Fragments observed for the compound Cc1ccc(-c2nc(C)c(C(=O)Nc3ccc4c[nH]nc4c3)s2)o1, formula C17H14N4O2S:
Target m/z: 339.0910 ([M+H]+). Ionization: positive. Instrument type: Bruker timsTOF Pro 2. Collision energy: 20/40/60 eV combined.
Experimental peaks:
| m/z | rel. int. | ion |
|---|---|---|
| 108.045 | 5 |  |
| 125.006 | 15 |  |
| 126.004 | 4 |  |
| 137.006 | 6 |  |
| 137.030 | 15 | C7H7NS+ |
| 138.038 | 24 | C7H8NS+ |
| 152.053 | 8 | C8H10NS+ |
| 164.017 | 5 | C8H6NOS+ |
| 178.033 | 10 | C9H8NOS+ |
| 180.048 | 14 | C9H10NOS+ |
| 206.027 | 17 | C10H8NO2S+ |
| 339.092 | 100 | C17H15N4O2S+ |
